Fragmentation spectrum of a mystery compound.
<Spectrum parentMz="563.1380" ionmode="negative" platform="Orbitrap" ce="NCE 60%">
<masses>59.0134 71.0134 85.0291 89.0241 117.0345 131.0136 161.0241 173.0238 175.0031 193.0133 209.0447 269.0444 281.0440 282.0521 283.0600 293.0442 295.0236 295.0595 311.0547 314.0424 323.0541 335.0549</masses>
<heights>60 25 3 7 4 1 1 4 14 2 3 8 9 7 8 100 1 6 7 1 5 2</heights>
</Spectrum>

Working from [M-H]-: M = 563.1380 + 1.0073 = 564.1453 Da.
Mass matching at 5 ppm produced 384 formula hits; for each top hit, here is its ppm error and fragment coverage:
C22H24N6O12 +0.1 ppm, 100%
C28H30F2O6S2 +0.2 ppm, 100%
C30H28O9S -0.2 ppm, 100%
C26H28O14 -4.7 ppm, 100%
Equal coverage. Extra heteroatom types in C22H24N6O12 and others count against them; C26H28O14 stands (-4.7 ppm, RDBE 13).
Which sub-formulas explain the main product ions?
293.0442 C17H9O5-, loss of C9H18O9
283.0600 C16H11O5-, loss of C10H16O9
281.0440 C16H9O5-, loss of C10H18O9
269.0444 C15H9O5-, loss of C11H18O9
175.0031 C9H3O4-, loss of C17H24O10
71.0134 C3H3O2-, loss of C23H24O12
59.0134 C2H3O2-, loss of C24H24O12; acetate or sugar cross-ring ion
Suggested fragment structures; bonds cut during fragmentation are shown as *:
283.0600 *C(*)c1c(O)cc2oc(-c3ccc(O)cc3)cc(=O)c2c1O
281.0440 *C(*)c1c(O)cc2oc(-c3ccc(O)cc3)cc(=O)c2c1O
269.0444 *c1c(O)cc2oc(-c3ccc(O)cc3)cc(=O)c2c1O
175.0031 *c1cc(=O)c2c(O)c(*)c(O)cc2o1
What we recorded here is Isovitexin 2''-O-arabinoside, with formula C26H28O14 and SMILES c1(O)c(C2OC(CO)C(O)C(O)C2OC2OCC(O)C(O)C2O)c(O)cc2oc(-c3ccc(O)cc3)cc(=O)c12.
What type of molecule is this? Flavonoids / Flavonoid glycosides
